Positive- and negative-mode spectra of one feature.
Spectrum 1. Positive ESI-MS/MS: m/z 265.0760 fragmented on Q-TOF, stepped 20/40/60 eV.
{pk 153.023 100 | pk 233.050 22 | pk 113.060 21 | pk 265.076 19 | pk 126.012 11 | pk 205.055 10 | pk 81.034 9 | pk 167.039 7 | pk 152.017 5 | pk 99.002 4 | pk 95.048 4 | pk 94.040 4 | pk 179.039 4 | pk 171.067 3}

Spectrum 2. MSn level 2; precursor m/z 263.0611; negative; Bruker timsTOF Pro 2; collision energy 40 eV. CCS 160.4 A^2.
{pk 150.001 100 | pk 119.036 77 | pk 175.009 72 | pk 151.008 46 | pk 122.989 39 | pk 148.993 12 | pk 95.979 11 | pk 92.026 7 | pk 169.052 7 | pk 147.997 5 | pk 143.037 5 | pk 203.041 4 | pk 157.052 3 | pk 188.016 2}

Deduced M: 264.0687 from 265.0760 as [M+H]+, 264.0684 from 263.0611 as [M-H]-.
1. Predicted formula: C11H12N4O2S
2. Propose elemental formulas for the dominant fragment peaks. from the [M+H]+ precursor, 233.050 C10H9N4OS+; 205.055 C9H9N4S+; 153.023 C5H5N4S+; 113.060 C6H9O2+; 81.034 C5H5O+
3. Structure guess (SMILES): COC(=O)C(Sc1nc2ncncc2[nH]1)C1CC1
